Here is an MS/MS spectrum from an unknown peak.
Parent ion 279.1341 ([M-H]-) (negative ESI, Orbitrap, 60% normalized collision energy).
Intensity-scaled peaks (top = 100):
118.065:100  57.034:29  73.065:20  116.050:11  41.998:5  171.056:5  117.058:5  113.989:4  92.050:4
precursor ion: C14H19N2O4-
formula: C14H20N2O4
smiles: CC(C)(C)OC(=O)Nc1ccc(C(N)CC(=O)O)cc1
